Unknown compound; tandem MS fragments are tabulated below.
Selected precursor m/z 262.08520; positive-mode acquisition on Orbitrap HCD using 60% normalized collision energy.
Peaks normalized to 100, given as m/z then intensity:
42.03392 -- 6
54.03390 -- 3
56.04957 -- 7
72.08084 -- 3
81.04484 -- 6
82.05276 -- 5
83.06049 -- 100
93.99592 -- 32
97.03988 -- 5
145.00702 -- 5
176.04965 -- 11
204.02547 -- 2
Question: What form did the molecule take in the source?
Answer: [M+H]+
Question: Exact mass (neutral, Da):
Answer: 261.0783
Question: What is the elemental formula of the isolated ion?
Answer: C9H16N3O4S+
Question: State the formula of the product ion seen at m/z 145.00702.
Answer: C4H5N2O2S+
Question: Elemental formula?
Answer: C9H15N3O4S
Question: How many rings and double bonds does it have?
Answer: 4
Question: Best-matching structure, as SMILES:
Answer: CN(C(C)(C)C(=O)O)S(=O)(=O)c1ccnn1C
